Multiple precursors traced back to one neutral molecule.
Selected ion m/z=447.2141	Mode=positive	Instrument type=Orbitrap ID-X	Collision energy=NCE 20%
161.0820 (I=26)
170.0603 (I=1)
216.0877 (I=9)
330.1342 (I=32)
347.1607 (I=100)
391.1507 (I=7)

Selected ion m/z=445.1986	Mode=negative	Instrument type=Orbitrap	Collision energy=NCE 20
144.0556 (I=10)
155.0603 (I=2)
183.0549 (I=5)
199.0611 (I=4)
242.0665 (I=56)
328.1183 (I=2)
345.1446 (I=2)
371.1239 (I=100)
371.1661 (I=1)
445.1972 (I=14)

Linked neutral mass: 446.2068 from 447.2141 as [M+H]+, 446.2059 from 445.1986 as [M-H]-
Question: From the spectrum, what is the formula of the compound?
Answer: C24H26N6O3
Question: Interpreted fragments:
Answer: from the [M+H]+ precursor, 391.1507 C20H19N6O3+, 347.1607 C19H19N6O+, 330.1342 C19H16N5O+, 216.0877 C10H10N5O+, 161.0820 C8H9N4+
Question: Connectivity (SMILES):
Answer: CC(C)(C)OC(=O)NC(Cc1c[nH]c2ccccc12)C(=O)NNc1ncnc2ccccc12
